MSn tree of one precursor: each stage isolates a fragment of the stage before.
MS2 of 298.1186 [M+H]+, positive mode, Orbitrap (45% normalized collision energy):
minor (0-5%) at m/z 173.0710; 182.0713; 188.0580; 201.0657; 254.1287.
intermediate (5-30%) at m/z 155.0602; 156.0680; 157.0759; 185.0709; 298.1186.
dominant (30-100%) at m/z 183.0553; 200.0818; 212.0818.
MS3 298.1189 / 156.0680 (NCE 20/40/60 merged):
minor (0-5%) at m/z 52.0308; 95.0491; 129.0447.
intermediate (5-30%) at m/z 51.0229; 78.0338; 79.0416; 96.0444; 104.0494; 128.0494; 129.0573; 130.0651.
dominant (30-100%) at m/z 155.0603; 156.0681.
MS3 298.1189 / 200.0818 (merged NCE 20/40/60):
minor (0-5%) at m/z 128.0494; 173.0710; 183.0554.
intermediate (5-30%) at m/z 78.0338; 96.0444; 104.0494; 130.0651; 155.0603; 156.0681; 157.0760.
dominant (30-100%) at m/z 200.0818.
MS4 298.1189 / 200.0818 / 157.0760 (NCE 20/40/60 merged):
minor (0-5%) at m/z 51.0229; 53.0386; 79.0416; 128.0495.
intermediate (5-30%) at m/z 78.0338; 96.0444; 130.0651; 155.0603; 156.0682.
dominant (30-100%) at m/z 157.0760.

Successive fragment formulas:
C16H16N3O3+, minus C6H8NO3 gives C10H8N2+
C16H16N3O3+, minus C5H6O2 gives C11H10N3O+, minus CHNO gives C10H9N2+
Provide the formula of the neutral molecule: C16H15N3O3
Proposed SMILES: O=C(NCC1(C(=O)O)CC1)c1ccc(-c2ccccn2)nc1
